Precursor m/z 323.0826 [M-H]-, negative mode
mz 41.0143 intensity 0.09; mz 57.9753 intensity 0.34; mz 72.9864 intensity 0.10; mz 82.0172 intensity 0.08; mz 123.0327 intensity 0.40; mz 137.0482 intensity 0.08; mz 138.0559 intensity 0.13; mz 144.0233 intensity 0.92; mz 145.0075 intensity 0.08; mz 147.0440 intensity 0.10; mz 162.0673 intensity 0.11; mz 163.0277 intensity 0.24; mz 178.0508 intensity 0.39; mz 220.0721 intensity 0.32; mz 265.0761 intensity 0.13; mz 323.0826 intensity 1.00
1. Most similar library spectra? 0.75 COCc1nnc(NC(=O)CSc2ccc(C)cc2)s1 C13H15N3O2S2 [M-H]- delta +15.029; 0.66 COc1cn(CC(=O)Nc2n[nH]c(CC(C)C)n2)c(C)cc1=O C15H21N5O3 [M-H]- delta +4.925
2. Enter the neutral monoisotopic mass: 324.0892
3. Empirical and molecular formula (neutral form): C13H16N4O4S
4. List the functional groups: amide, methoxy, pyridine
5. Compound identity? 2-(5-methoxy-2-methyl-4-oxopyridin-1(4H)-yl)-N-(5-(methoxymethyl)-1,3,4-thiadiazol-2-yl)acetamide
6. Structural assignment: c1(NC(=O)Cn2cc(OC)c(=O)cc2C)nnc(COC)s1
7. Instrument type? Orbitrap ID-X
8. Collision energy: merged NCE 20/30/60
